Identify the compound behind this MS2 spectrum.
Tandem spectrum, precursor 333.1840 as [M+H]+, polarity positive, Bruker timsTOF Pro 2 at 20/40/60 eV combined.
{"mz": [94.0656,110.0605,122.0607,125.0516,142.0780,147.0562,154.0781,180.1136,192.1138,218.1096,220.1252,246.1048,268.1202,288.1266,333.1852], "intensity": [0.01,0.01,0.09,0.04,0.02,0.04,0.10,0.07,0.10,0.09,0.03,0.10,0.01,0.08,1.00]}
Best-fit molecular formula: C16H21FN6O. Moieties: pyrrolidine, pyrimidine, aryl fluoride. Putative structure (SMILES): Cc1nc(C)c(F)c(N2CCC(c3cc(O)nc(N(C)C)n3)C2)n1.
